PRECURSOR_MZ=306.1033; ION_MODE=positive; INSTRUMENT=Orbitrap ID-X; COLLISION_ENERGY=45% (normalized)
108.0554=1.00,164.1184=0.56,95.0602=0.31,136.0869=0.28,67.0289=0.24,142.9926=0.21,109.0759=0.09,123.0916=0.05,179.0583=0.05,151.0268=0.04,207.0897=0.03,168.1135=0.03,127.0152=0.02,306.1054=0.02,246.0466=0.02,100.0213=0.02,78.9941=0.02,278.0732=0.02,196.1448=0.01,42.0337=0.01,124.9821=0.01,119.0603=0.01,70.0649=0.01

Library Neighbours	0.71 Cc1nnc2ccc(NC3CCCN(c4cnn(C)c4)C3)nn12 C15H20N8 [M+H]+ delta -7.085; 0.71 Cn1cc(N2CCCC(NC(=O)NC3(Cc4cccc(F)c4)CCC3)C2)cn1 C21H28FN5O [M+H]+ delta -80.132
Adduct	[M+H]+
Formula	C11H20N3O3PS
Fragments	164.1184 C9H14N3+, 142.9926 C2H8O3PS+, 136.0869 C7H10N3+, 95.0602 C5H7N2+
Name	Pirimiphos-methyl
Smiles	CCN(CC)c1nc(C)cc(OP(=S)(OC)OC)n1
